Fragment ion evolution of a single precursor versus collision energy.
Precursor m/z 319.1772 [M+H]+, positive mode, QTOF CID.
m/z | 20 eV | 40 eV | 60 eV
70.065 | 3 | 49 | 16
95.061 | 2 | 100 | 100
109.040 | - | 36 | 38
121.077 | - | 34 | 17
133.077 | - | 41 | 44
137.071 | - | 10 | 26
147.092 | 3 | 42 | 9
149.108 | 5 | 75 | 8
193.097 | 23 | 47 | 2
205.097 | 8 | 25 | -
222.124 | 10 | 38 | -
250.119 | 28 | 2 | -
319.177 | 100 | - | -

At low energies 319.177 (C16H23N4O3+) dominates the spectrum; 95.061 (C5H7N2+) does so at high energies.
Question: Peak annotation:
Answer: 250.119 C12H16N3O3+; 222.124 C11H16N3O2+; 205.097 C11H13N2O2+; 193.097 C10H13N2O2+; 149.108 C9H13N2+; 147.092 C9H11N2+; 137.071 C7H9N2O+; 133.077 C8H9N2+
Question: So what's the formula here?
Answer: C16H22N4O3
Question: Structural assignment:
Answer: Cn1nccc1C1OCCCC1C(=O)N1CC(=O)N(C2CC2)C1
